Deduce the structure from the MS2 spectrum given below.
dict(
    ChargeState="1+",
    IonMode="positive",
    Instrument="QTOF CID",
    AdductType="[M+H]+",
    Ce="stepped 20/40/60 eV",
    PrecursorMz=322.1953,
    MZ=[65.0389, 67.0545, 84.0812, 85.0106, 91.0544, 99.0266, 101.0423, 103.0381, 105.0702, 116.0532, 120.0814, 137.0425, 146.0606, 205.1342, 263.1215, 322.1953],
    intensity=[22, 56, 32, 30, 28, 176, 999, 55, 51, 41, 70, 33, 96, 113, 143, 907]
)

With [M+H]+ as the ion type, we get M = 322.1953 - 1.0073 = 321.1880.
Within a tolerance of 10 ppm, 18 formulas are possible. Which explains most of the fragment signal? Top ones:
C17H27N3OS +1.7 ppm, 90%
C14H28FN3O2S -1.9 ppm, 73%
C10H24FN9S +6.5 ppm, 79%
Going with C17H27N3OS here - most fragments fit it, +1.7 ppm off, RDBE 6.
Proposed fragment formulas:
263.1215 C14H19N2OS+, loss of C3H9N
205.1342 C12H17N2O+, loss of C5H11NS
146.0606 C9H8NO+, loss of C8H20N2S
101.0423 C5H9S+, loss of C12H19N3O
99.0266 C5H7S+, loss of C12H21N3O
Note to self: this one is c1c(CNC(=O)NC2CCCSC2)cccc1CN(C)CC, C17H27N3OS.
